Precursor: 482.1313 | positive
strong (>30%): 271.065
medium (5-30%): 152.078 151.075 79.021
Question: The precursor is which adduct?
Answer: [M+H]+
Question: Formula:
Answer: C23H23N5O3S2
Question: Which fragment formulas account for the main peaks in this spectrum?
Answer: 271.065 C13H11N4OS+
Question: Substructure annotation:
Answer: ester, amide, thioether, benzene ring, indole, thiophene
Question: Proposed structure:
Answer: CCOC(=O)c1c(NC(=O)CSc2nnc3c4ccccc4n(CC)c3n2)sc2c1CCC2
Question: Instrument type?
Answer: Orbitrap ID-X
Question: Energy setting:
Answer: NCE 20
